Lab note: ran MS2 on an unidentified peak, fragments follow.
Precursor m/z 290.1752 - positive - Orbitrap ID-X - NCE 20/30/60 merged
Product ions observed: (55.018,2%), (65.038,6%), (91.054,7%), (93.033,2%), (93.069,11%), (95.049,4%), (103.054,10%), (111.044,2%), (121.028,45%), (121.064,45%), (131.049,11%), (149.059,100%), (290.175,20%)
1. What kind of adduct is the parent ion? [M+H]+
2. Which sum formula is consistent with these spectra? C17H23NO3
3. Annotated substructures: amide, benzene ring, morpholine
4. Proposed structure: CCOc1ccccc1C(=O)N1CCOC2CCCCC21
